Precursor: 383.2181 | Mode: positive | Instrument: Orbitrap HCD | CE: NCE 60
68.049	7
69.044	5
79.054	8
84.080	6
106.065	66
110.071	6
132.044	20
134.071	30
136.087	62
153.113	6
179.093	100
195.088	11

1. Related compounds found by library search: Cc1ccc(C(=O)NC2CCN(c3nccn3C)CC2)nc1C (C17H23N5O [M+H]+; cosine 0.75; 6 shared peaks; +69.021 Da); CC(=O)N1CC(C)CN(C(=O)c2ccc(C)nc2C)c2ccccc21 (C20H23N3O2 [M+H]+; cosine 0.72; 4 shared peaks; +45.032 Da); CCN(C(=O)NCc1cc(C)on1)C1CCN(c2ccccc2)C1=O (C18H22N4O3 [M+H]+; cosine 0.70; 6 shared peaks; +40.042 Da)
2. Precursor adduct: [M+H]+
3. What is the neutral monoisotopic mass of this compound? 382.2117
4. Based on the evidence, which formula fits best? C20H26N6O2
5. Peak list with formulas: 179.093 C8H11N4O+, 136.087 C7H10N3+, 134.071 C7H8N3+, 132.044 C8H6NO+, 110.071 C5H8N3+, 106.065 C7H8N+, 79.054 C6H7+, 68.049 C4H6N+
6. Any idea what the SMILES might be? Cc1nnc2n1CC(NC(=O)Nc1cccc(CN3CCCCC3=O)c1)CC2
